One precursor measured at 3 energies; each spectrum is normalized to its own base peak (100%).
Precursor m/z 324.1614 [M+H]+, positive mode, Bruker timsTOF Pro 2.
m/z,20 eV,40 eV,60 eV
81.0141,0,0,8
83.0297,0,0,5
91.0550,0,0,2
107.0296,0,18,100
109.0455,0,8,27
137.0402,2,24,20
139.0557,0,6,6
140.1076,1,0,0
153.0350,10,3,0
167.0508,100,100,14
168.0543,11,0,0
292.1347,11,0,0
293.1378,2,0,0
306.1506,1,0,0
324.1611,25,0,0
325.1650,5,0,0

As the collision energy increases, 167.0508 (C9H8FO2+) gives way to 107.0296 (C7H4F+) as the dominant ion.
Q: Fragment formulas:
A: 292.1347 C16H19FNO3+, 167.0508 C9H8FO2+, 137.0402 C8H6FO+, 109.0455 C7H6F+, 107.0296 C7H4F+
Q: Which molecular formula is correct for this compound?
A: C17H22FNO4
Q: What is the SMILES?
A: COCc1cc(C(=O)N2CCCC(CCC(=O)O)C2)ccc1F
Q: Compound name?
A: 3-{1-[4-fluoro-3-(methoxymethyl)benzoyl]piperidin-3-yl}propanoic acid
